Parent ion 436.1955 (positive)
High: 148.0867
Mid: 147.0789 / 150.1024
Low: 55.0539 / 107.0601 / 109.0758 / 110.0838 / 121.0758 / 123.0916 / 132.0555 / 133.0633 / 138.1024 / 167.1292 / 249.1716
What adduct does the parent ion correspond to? [M+H]+. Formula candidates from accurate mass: C21H24F3N5O2 (0.0 ppm), C15H26FN7O7 (+1.0 ppm), C15H34NO11P (+2.9 ppm), C18H30F5NO3S (+3.6 ppm), C14H30FN3O11 (+4.1 ppm); 70 CHNOPSFCl formulas within 5 ppm. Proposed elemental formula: C21H24F3N5O2. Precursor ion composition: C21H25F3N5O2+. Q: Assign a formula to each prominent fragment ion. 150.1024 C8H12N3+, 148.0867 C8H10N3+, 147.0789 C8H9N3+, 138.1024 C7H12N3+. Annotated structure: Cn1c(CNC(=O)C2CCC2)nc2c1CN(C(=O)Nc1ccc(C(F)(F)F)cc1)CC2. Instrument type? Orbitrap ID-X. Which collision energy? 60% (normalized).
